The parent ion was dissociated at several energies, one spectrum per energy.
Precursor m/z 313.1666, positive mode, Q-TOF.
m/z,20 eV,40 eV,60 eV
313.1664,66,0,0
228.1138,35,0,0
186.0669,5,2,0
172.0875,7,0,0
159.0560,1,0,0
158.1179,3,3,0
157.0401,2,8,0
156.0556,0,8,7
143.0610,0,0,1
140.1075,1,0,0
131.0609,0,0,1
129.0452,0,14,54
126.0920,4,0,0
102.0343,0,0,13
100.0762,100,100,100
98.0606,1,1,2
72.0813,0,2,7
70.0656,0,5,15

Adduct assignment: [M+H]+
Fragment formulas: 228.1138 C13H14N3O+, 129.0452 C8H5N2+, 100.0762 C5H10NO+, 70.0656 C4H8N+
Candidate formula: C17H20N4O2
What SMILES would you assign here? O=C(c1nccc2cccnc12)N1CC(CN2CCOCC2)C1
